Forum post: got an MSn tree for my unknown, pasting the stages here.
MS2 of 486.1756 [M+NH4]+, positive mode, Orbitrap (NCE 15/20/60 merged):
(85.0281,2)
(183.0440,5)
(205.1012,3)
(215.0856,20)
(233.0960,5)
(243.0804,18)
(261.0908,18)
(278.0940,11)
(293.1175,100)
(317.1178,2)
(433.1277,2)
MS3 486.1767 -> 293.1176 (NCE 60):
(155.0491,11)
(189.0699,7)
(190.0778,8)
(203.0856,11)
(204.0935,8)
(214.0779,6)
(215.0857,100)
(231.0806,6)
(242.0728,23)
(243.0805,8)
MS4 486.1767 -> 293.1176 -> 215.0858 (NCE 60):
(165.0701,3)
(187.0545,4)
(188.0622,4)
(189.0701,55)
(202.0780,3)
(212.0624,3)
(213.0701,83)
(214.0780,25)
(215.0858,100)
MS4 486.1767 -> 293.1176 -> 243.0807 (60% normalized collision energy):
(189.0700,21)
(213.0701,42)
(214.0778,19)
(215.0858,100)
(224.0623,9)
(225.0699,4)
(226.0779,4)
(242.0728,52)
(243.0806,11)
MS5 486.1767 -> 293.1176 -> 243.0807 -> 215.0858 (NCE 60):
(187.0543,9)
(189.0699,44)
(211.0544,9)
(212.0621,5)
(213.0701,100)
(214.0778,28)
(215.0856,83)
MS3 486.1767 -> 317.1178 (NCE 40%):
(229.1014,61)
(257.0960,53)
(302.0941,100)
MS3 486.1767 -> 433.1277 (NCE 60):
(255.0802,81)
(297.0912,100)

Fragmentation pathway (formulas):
C25H28NO9+ -(C6H11NO6)-> C19H17O3+ -(C2H6O3)-> C17H11+
C25H28NO9+ -(C6H11NO6)-> C19H17O3+ -(CH6O2)-> C18H11O+ -(CO)-> C17H11+
C25H28NO9+ -(C4H11NO6)-> C21H17O3+
C25H28NO9+ -(H7NO2)-> C25H21O7+
Formula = C25H24O9
Class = Terphenyls
Smiles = COc1c(-c2ccccc2)cc(OC2OC(C(=O)O)C(O)C(O)C2O)c(-c2ccccc2)c1O
Name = Echoside B
